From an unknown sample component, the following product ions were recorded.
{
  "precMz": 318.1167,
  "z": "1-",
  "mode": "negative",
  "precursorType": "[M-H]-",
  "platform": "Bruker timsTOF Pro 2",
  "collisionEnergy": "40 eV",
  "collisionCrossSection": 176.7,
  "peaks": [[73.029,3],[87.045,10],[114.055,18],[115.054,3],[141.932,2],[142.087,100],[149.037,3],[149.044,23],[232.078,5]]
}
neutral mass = 319.1242
precursor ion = C17H20NO3S-
fragments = 149.044 C9H9S-, 142.087 C7H12NO2-, 115.054 C9H7-, 114.055 C5H8NO2-, 87.045 C4H7O2-
formula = C17H21NO3S
rdbe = 8
groups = carboxylic acid, amide, thioether, benzene ring
smiles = CC(CN(C(=O)C1SCCc2ccccc21)C1CC1)C(=O)O
